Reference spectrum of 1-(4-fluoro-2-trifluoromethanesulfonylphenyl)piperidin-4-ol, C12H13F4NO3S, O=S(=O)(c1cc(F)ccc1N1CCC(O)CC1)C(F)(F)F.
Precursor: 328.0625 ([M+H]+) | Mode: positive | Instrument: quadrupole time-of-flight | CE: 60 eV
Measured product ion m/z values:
67.0545: 5; 75.0230: 4; 77.0383: 4; 95.0298: 25; 96.0370: 16; 97.0447: 10; 109.0454: 7; 111.0483: 29
115.0548: 3; 122.0407: 99; 124.0565: 100; 133.0453: 3; 135.0489: 11; 135.0613: 5; 136.0568: 12; 148.0562: 32
150.0711: 10; 161.0648: 9; 162.0715: 14; 176.0870: 20
